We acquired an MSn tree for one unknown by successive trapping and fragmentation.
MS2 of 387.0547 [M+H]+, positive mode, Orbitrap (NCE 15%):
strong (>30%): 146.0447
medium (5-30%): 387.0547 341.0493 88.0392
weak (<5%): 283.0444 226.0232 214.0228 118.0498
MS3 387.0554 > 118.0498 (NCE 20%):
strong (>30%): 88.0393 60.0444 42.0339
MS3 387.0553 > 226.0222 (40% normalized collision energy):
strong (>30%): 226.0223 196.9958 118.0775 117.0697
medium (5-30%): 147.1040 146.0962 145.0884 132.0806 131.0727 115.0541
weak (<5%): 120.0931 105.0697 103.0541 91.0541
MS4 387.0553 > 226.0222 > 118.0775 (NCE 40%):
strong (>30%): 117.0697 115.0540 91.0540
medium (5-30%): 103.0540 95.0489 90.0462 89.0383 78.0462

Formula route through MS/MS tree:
C15H20BrN2O5+ -(C11H12BrNO2)-> C4H8NO3+
C15H20BrN2O5+ -(C5H7NO5)-> C10H13BrN+ -(CH3BrN)-> C9H10+
Predicted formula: C15H19BrN2O5. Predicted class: Organic acids and derivatives > Carboxylic acids and derivatives > Amino acids, peptides, and analogues. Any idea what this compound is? Mebrofenin. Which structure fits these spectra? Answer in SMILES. Cc1cc(C)c(NC(=O)CN(CC(=O)O)CC(=O)O)c(C)c1Br.
